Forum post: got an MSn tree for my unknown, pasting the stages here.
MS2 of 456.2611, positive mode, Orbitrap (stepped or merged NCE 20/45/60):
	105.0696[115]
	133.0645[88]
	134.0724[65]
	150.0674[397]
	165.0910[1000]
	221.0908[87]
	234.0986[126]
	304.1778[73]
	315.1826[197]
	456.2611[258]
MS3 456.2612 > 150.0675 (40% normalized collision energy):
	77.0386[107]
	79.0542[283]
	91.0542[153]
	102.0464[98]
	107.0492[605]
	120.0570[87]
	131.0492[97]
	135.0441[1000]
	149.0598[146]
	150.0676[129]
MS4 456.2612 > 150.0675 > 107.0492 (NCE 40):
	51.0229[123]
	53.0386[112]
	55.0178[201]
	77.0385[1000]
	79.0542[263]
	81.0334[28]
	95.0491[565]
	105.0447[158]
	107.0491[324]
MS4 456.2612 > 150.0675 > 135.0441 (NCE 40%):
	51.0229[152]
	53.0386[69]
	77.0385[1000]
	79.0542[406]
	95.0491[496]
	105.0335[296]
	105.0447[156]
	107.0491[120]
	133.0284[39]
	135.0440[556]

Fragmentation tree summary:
C24H34N5O4+ -(C15H24N5O2)-> C9H10O2+ -(C2H3O)-> C7H7O+
C24H34N5O4+ -(C15H24N5O2)-> C9H10O2+ -(CH3)-> C8H7O2+
Determine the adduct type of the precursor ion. [M]+. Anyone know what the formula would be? C24H34N5O4+. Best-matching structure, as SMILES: COc1ccc(CC[N+]2=C3N=C4C(C(=O)N(CCC(C)C)C(=O)N4C)N3CCC2)cc1OC.
